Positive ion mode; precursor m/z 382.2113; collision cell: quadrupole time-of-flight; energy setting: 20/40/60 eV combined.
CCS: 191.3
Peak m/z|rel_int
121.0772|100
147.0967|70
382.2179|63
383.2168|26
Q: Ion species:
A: [M+H]+
Q: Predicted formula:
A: C22H27N3O3
Q: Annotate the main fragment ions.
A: 121.0772 C7H9N2+
Q: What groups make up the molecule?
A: amide, methoxy, benzene ring, pyridine, piperidine
Q: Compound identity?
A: 6-methoxy-N-[1-(6-methylpyridin-2-yl)piperidin-4-yl]-3,4-dihydro-2H-1-benzopyran-3-carboxamide
Q: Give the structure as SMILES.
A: COc1ccc2c(c1)CC(C(=O)NC1CCN(c3cccc(C)n3)CC1)CO2
